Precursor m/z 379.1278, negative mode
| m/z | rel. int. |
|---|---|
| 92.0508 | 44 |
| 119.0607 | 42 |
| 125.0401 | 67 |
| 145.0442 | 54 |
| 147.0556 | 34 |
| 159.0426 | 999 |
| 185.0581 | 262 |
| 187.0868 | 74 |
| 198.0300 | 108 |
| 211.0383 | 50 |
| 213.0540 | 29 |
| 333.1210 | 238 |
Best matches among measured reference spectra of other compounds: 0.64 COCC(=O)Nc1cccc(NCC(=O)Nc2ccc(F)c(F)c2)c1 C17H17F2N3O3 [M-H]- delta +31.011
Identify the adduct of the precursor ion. [M+HCOO]-
Formulas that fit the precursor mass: C18H17F3N2O (+0.9 ppm), C12H19FN4O6 (+2.2 ppm), C11H24ClFN2O6 (-3.3 ppm), C10H24F2N4O2S2 (-3.8 ppm), C14H24Cl2N4O (-9.3 ppm); 64 CHNOPSFCl formulas within 10 ppm
Which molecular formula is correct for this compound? C18H17F3N2O
State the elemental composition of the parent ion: C19H18F3N2O3-
Annotate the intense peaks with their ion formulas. 333.1210 C18H16F3N2O-, 185.0581 C10H8F3-, 159.0426 C8H6F3-
Which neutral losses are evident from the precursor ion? CH2O2 (formic acid from the adduct) to 333.1210
Candidate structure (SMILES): C(=O)(NCc1ccc(C)nc1)C1CC1c1cccc(C(F)(F)F)c1
Annotated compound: N-[(6-methylpyridin-3-yl)methyl]-2-[3-(trifluoromethyl)phenyl]cyclopropane-1-carboxamide
Instrument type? Bruker timsTOF Pro 2
Which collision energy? 40 eV
Collision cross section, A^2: 260.8
